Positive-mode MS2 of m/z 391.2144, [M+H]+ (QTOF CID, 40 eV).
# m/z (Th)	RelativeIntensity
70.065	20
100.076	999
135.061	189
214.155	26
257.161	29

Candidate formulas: C20H27FN4O3 (+1.0 ppm), C19H34O6S (-1.2 ppm), C15H33F2N2O5P (-6.1 ppm), C15H25F3N8O (-8.2 ppm), C18H35N2O3PS (-8.9 ppm); 72 CHNOPSFCl formulas within 10 ppm
Q: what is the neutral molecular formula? C20H27FN4O3
Fragmentation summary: 135.061 C9H8F+, 100.076 C5H10NO+
Structure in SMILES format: O=C(CN1CCOCC1)N1CCN(C(=O)NC2CCc3c(F)cccc32)CC1
